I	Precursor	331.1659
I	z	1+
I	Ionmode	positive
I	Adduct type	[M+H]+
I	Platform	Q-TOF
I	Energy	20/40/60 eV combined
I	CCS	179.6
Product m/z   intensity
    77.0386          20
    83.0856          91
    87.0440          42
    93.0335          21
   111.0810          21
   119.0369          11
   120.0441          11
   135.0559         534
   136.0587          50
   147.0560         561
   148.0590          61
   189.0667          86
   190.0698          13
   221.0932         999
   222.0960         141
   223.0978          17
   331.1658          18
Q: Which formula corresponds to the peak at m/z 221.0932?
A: C11H13N2O3+
Q: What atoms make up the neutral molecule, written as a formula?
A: C18H22N2O4
Q: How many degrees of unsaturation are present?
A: 9
Q: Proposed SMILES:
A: COC(=O)CCN(C(=O)CC1CCCC1)c1nc2ccccc2o1
